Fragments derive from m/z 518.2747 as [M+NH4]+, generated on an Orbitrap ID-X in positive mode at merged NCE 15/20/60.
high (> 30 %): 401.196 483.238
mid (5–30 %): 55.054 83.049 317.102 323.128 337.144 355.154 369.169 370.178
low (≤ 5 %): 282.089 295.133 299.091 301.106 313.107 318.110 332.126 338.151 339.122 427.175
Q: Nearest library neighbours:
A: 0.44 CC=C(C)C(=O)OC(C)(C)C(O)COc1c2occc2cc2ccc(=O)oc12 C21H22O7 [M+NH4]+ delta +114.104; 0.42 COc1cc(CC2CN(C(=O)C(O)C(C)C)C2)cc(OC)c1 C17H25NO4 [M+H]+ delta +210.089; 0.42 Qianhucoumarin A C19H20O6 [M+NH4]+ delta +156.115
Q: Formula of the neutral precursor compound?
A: C28H36O8
Q: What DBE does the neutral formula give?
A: 11
Q: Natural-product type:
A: Shikimates and Phenylpropanoids > Lignans
Q: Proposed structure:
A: CC=C(C)C(=O)Oc1c(OC)c(OC)cc2c1-c1c(cc(OC)c(OC)c1OC)CC(C)(O)C(C)C2
Q: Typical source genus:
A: Schisandra
